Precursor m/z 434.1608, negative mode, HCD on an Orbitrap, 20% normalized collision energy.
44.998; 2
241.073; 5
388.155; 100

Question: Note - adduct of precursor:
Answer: [M+HCOO]-
Question: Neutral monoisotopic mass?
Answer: 389.1627
Question: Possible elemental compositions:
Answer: C24H23NO4 (-0.3 ppm), C19H24ClN5O2 (+1.9 ppm), C17H23N7O2S (-2.0 ppm), C11H28ClN7O4S (+3.6 ppm); 48 CHNOPSFCl formulas within 5 ppm
Question: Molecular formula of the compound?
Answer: C24H23NO4
Question: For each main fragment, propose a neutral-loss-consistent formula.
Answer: 388.155 C24H22NO4-
Question: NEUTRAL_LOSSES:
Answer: CH2O2 (formic acid from the adduct) to 388.155
Question: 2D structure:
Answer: CCC(Oc1cccc(NC(=O)c2cccc(OC)c2)c1)C(=O)c1ccccc1
